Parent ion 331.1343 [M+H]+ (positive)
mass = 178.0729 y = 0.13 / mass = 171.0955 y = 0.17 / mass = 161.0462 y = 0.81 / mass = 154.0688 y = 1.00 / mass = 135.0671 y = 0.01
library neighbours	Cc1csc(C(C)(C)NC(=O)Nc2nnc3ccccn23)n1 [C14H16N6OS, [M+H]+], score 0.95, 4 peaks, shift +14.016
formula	C15H18N6OS
precursor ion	C15H19N6OS+
fragments	178.0729 C7H8N5O+; 171.0955 C8H15N2S+; 161.0462 C7H5N4O+; 154.0688 C8H12NS+
smiles	N(C(=O)NC(C)(CC)c1nc(C)cs1)c1nnc2ccccn12
instrument	Bruker timsTOF Pro 2
collision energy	20 eV
ccs	179.6
